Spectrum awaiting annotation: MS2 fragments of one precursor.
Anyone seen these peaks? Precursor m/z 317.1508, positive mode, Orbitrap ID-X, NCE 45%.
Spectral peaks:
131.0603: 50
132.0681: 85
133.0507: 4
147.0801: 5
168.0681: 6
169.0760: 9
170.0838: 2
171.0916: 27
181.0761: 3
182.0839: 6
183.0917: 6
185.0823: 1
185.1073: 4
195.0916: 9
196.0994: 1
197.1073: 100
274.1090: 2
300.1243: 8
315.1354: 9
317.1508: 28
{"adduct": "[M+H]+", "formula": "C18H16N6", "smiles": "N#Cc1ccnc(N2CCC(c3ccc4cccnc4n3)CC2)n1"}
